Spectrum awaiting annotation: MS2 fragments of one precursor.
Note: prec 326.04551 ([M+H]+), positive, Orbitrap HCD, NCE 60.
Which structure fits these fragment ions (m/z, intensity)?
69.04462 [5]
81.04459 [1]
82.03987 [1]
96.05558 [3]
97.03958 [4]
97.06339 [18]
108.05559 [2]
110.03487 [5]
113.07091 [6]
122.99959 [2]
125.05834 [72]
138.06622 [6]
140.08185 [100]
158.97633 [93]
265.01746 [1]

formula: C14H13Cl2N3O2
smiles: c1(CC(=O)N(C)c2ncc(OC)cn2)c(Cl)cccc1Cl
